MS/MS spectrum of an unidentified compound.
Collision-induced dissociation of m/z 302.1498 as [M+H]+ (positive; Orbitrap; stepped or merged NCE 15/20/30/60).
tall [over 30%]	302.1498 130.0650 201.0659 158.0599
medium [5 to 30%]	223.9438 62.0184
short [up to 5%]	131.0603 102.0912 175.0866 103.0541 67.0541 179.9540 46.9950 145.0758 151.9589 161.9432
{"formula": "C16H19N3O3", "smiles": "O=C(NCc1cccnc1-c1ccco1)NC1CCOCC1"}
